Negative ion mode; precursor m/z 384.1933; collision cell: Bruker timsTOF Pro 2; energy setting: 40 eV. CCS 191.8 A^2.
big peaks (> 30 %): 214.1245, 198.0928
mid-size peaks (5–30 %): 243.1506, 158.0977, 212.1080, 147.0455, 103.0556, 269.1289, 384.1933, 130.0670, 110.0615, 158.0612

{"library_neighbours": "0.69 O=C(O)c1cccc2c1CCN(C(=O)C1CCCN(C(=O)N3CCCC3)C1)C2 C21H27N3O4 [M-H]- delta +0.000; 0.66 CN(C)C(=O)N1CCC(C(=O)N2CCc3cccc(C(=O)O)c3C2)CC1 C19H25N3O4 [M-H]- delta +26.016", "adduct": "[M-H]-", "neutral_mass": "385.2002", "formula": "C21H27N3O4", "precursor_ion": "C21H26N3O4-", "smiles": "O=C(O)c1cccc2c1CN(C(=O)C1CCCN(C(=O)N3CCCC3)C1)CC2", "name": "2-[1-(pyrrolidine-1-carbonyl)piperidine-3-carbonyl]-1,2,3,4-tetrahydroisoquinoline-8-carboxylic acid"}
